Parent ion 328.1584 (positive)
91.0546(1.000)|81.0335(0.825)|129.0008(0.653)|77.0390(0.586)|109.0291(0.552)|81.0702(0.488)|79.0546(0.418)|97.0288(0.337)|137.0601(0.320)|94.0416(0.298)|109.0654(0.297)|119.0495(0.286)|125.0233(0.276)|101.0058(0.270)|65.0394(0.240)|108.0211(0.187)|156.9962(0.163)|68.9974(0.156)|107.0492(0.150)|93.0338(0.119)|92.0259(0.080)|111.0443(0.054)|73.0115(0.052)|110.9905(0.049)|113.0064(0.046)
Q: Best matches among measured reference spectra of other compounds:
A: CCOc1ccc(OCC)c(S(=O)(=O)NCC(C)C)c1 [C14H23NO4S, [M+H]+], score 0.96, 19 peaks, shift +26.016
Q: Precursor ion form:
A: [M+H]+
Q: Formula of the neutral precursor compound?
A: C16H25NO4S
Q: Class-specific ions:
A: 77.0390 = phenyl
Q: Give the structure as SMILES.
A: CCOc1ccc(OCC)c(S(=O)(=O)NC2CCCCC2)c1
Q: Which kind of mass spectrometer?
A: Bruker timsTOF Pro 2
Q: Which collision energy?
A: 60 eV
Q: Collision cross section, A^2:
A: 176.5
